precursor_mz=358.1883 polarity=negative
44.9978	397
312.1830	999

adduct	[M+HCOO]-
candidate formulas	C17H23N5O (-0.5 ppm), C17H31NS2 (+1.0 ppm), C12H23F4N5 (+3.6 ppm); 9 CHNOPSFCl formulas within 5 ppm
formula	C17H23N5O
precursor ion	C18H24N5O3-
neutral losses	CH2O2 (formic acid from the adduct) to 312.1830
smiles	CC(C)(C)c1ccc(NC(=O)N2CC(Cn3ccnn3)C2)cc1
instrument	Orbitrap ID-X
collision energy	NCE 15
